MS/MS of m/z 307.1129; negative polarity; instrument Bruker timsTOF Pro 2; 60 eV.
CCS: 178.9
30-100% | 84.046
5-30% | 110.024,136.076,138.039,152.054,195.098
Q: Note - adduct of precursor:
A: [M-H]-
Q: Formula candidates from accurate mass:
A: C15H20N2O3S (+2.3 ppm), C13H22FO5P (+4.2 ppm), C10H18F2N6OS (-9.4 ppm); 40 CHNOPSFCl formulas within 10 ppm
Q: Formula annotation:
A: C15H20N2O3S
Q: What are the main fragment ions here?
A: 152.054 C8H10NS-, 138.039 C7H8NS-, 84.046 C4H6NO-
Q: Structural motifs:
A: carboxylic acid, amide, thiazole
Q: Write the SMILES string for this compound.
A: C(CCNC(=O)C1CC1C(=O)O)c1nc2c(s1)CCCC2
